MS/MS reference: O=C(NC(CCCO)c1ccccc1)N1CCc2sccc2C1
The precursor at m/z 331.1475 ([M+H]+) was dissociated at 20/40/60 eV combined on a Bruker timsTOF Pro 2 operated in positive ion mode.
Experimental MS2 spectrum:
Large (30-100%):
91.055 [C7H7+]; 111.027 [C6H7S+]; 131.086 [C10H11+]; 183.059 [C8H11N2OS+]
Medium (5-30%):
116.062 [C9H8+]; 123.027 [C7H7S+]; 129.070 [C10H9+]; 140.053 [C7H10NS+]; 166.033 [C8H8NOS+]
Small (0-5%):
77.039 [C6H5+]; 115.054 [C9H7+]; 148.023 [C8H6NS+]
